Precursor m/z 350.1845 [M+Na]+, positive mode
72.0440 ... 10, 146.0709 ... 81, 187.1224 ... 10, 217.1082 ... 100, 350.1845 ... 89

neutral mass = 327.1947
formula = C19H25N3O2
rdbe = 9
smiles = COCc1c(C(=O)N2CC(C)CC(C)C2)cnn1-c1ccccc1
instrument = Orbitrap ID-X
collision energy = NCE 30%
